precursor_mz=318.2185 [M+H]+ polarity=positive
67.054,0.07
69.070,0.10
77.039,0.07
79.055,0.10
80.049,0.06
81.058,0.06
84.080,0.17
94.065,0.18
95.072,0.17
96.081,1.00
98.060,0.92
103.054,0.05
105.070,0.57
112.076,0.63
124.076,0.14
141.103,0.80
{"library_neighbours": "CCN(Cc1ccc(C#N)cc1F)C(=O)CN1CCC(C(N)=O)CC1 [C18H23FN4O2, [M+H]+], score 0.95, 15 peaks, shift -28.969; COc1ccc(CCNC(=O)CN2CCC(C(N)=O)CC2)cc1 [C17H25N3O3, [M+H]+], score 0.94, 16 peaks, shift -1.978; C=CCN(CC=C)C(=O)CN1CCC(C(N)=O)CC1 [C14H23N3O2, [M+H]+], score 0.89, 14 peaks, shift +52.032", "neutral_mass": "317.2103", "formula": "C18H27N3O2", "groups": "amide; tertiary amine; benzene ring; piperidine", "smiles": "Cc1ccccc1CC(C)NC(=O)CN1CCC(C(N)=O)CC1", "instrument": "Bruker timsTOF Pro 2", "collision_energy": "60 eV", "ccs": "177.1"}
